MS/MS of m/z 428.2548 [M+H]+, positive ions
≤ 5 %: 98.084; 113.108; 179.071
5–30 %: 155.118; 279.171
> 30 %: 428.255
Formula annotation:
C24H33N3O4
Parent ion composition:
C24H34N3O4+
Write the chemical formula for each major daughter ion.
279.171 C15H23N2O3+; 155.118 C8H15N2O+
Ontology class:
Phenol ethers / Anisoles
Putative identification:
ranolazine
Which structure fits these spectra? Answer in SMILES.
c1ccc(C)c(NC(=O)CN2CCN(CC(O)COc3ccccc3OC)CC2)c1C
Instrument:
Orbitrap ID-X
CE:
NCE 20
